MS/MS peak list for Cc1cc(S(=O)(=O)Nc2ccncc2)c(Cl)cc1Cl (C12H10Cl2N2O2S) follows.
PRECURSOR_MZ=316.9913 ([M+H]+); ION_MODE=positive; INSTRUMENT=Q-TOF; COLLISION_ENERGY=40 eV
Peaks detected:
30-100%: [94.053]
5-30%: [67.042; 93.045; 158.977]
0-5%: [96.044; 110.047; 157.007; 174.972; 316.992]
Ion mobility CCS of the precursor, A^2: 169.6
